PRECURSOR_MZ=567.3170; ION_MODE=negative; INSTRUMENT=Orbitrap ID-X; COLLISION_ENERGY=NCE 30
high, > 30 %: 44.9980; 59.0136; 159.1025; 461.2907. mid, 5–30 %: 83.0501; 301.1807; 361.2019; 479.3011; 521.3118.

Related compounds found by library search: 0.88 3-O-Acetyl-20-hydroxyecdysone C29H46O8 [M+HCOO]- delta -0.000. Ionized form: [M+HCOO]-. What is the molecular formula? C29H46O8. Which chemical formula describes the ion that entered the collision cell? C30H47O10-. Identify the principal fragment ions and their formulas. 521.3118 C29H45O8-, 461.2907 C27H41O6-, 159.1025 C8H15O3-, 59.0136 C2H3O2-, 44.9980 CHO2-. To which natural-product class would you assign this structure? Terpenoids > Steroids. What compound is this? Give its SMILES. CC(=O)OC1CC2(C)C(CC1O)C(=O)C=C1C2CCC2(C)C(C(C)(O)C(O)CCC(C)(C)O)CCC12O. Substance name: 2-O-Acetyl-20-hydroxyecdysone.
